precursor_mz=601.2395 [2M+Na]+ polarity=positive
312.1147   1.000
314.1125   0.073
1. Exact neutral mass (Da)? 289.1249
2. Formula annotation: C15H19N3OS
3. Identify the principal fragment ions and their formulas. 312.1147 C15H19N3NaOS+
4. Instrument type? Bruker timsTOF Pro 2
5. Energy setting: 20/40/60 eV combined
6. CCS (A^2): 247.2
